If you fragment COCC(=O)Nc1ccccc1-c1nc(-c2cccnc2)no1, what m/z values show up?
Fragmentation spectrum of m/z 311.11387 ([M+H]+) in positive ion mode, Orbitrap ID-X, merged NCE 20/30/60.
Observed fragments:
mass,I(rel) [%]
45.03334,17
55.01763,25
74.09610,9
132.04407,100
150.05456,24
251.09330,13
311.11138,30
